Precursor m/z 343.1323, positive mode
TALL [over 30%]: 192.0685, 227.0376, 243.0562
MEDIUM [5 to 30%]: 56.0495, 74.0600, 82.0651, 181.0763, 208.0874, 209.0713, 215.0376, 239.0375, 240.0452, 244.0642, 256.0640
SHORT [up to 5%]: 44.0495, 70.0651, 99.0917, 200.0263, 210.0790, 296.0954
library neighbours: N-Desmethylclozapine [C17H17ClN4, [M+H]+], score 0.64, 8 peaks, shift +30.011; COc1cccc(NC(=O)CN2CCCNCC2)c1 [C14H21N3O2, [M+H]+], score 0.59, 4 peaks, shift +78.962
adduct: [M+H]+
neutral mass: 342.1247
formula: C18H19ClN4O
fragments: 256.0640 C14H11ClN3+, 227.0376 C13H8ClN2+, 192.0685 C13H8N2+
rdbe: 11
class: Benzodiazepines / Dibenzodiazepines
smiles: C[N+]1([O-])CCN(C2=Nc3cc(Cl)ccc3Nc3ccccc32)CC1
name: Clozapine N-oxide
instrument: Orbitrap ID-X
collision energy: NCE 60%
